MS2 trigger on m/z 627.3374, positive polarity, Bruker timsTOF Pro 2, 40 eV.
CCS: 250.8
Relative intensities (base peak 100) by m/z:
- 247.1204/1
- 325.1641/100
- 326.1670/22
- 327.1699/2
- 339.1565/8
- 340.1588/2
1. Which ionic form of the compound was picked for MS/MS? [2M+Na]+
2. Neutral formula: C16H22N4O2
3. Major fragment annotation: 325.1641 C16H22N4NaO2+
4. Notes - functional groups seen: amide; lactam
5. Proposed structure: CC(C)(C)N1CC(C(=O)Nc2nccnc2C2CC2)CC1=O
